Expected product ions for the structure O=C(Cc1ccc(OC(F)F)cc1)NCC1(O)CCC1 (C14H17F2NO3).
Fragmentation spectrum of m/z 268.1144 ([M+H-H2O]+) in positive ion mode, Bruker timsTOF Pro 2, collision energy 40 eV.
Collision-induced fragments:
above 30% of base peak: [107.049,157.047]
5-30%: [67.054,84.081]
below 5%: [77.039]
CCS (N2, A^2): 162.2
